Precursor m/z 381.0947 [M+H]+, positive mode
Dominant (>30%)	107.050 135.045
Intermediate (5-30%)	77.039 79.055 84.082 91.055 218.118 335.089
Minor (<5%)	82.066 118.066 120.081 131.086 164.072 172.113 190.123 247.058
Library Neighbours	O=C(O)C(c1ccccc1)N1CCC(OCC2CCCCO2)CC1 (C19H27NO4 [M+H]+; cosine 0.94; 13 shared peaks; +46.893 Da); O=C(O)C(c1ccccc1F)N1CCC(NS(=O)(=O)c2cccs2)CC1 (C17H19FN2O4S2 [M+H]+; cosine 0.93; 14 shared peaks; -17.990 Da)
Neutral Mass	380.0864
Formula	C17H20N2O4S2
Precursor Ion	C17H21N2O4S2+
Diagnostic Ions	91.055 = benzyl/tropylium, 84.082 = tetrahydropyridinium (piperidine type), 77.039 = phenyl
Groups	carboxylic acid; tertiary amine; sulfonamide; benzene ring; piperidine; thiophene
Smiles	O=C(O)C(c1ccccc1)N1CCC(NS(=O)(=O)c2cccs2)CC1
Instrument	Bruker timsTOF Pro 2
Collision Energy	40 eV
Ccs	183.8
